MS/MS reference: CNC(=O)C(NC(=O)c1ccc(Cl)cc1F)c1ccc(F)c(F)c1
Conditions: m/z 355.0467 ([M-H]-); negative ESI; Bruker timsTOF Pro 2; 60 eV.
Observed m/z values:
+++ (above 30% of base peak): 108.985 [C6H2Cl-], 113.021 [C6H3F2-]
++ (5-30%): 93.015 [C6H2F-], 118.009 [C7HFN-], 128.991 [C6H3ClF-], 138.016 [C7H2F2N-], 168.026
+ (below 5%): 73.008 [C6H-], 98.004, 111.005 [C6HF2-], 135.994 [C7H3ClN-], 140.031 [C7H4F2N-], 224.032, 241.034, 242.042 [C14H6F2NO-]
